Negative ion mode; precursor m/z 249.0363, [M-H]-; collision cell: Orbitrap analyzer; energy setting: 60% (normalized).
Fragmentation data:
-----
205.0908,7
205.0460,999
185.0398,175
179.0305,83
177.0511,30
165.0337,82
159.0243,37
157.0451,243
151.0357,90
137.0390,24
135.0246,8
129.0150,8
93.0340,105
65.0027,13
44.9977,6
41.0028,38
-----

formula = C13H8F2O3
class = Benzene and substituted derivatives / Biphenyls and derivatives
smiles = c1(-c2ccc(F)cc2F)ccc(O)c(C(=O)O)c1
name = diflunisal
